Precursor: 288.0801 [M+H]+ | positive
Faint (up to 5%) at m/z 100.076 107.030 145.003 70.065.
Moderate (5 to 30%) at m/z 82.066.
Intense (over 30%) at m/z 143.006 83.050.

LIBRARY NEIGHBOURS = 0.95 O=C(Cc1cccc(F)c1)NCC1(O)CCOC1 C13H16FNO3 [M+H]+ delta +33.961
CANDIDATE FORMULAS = C13H15ClFNO3 (+1.3 ppm), C9H16F2NO5P (-2.1 ppm), C11H11F6NO (-5.8 ppm), C11H12ClF2N5 (-7.3 ppm), C14H10FN3O3 (+7.7 ppm); 40 CHNOPSFCl formulas within 10 ppm
FORMULA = C13H15ClFNO3
PRECURSOR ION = C13H16ClFNO3+
FRAGMENTS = 143.006 C7H5ClF+; 83.050 C5H7O+; 82.066 C5H8N+
SMILES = Fc1cccc(Cl)c1CC(=O)NCC1(O)CCOC1
INSTRUMENT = Bruker timsTOF Pro 2
COLLISION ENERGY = 40 eV
CCS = 160.2
